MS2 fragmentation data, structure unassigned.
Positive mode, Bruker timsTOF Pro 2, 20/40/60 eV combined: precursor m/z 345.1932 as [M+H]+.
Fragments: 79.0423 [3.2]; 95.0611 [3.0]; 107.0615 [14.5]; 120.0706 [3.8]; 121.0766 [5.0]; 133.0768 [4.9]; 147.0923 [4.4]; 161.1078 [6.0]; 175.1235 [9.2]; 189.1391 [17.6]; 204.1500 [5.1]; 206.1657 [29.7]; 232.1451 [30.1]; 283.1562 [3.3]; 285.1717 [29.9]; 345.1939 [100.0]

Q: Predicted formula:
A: C18H24N4O3
Q: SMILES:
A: COCc1nocc1C(=O)NCCC1CCN(c2ccncc2)CC1
